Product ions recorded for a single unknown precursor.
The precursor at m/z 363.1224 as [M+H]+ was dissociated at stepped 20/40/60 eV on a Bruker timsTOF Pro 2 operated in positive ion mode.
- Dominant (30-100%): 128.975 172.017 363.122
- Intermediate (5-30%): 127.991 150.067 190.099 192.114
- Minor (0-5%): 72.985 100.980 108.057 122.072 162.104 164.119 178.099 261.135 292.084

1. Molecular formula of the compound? C17H19ClN4O3
2. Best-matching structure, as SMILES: O=C(c1ccc(Cl)o1)N1CCOC(c2ccnc(N3CCCC3)n2)C1
3. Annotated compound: 4-(5-chlorofuran-2-carbonyl)-2-[2-(pyrrolidin-1-yl)pyrimidin-4-yl]morpholine
